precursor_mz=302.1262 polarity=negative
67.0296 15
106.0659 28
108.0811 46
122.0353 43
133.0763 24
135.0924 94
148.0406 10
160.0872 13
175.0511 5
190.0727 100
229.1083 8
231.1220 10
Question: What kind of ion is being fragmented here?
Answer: [M-H]-
Question: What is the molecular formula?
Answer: C14H17N5O3
Question: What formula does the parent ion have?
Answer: C14H16N5O3-
Question: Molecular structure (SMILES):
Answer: O=C(O)Cn1cc(NC(=O)c2ccn(C3CCCC3)n2)cn1
Question: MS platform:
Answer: Bruker timsTOF Pro 2
Question: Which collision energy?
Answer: 40 eV
Question: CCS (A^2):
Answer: 183.3
